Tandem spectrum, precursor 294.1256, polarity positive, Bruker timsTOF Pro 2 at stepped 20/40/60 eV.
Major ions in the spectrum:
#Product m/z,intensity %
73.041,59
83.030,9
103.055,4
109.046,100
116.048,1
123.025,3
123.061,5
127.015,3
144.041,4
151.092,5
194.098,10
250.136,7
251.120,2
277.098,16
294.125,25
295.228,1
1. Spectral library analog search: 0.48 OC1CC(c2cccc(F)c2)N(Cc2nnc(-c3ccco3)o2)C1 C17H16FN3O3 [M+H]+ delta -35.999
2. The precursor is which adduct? [M+H-NH3]+
3. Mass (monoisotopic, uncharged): 310.1441
4. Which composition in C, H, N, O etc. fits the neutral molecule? C14H19FN4O3
5. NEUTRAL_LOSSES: H3N (ammonia) to 277.098
6. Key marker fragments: 109.046 = fluorobenzyl
7. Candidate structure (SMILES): CC(C)(CNC(=O)NC(C(N)=O)C(N)=O)c1ccccc1F
8. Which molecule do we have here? 2-({[2-(2-fluorophenyl)-2-methylpropyl]carbamoyl}amino)propanediamide
